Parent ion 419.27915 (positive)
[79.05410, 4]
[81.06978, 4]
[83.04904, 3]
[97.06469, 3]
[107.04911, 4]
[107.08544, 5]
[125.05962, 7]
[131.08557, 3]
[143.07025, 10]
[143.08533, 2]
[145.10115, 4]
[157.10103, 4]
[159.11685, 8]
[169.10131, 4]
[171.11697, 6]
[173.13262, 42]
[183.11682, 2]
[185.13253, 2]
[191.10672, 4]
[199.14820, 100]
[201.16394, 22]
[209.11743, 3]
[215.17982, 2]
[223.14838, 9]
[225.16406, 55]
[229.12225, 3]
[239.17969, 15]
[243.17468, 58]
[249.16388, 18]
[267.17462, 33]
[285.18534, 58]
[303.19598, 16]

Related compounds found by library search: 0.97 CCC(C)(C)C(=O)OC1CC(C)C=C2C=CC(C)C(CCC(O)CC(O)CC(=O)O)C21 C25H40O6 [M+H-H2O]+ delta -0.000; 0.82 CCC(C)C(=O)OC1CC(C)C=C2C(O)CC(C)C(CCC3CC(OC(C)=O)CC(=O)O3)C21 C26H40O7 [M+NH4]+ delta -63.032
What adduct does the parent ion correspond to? [M+H]+
What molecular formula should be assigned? C25H38O5
Peak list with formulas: 285.18534 C19H25O2+, 243.17468 C17H23O+, 225.16406 C17H21+, 199.14820 C15H19+, 173.13262 C13H17+
Biosynthetic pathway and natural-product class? Polyketides; Cyclic polyketides; Monacolins and Monacolin derivatives
Moieties: ester; lactone; alcohol
Please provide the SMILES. C(=O)(OC1CC(C)C=C2C=CC(C)C(CCC3CC(O)CC(=O)O3)C21)C(C)(C)CC
Known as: simvastatin
Instrument: Orbitrap ID-X
Which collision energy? 20% (normalized)
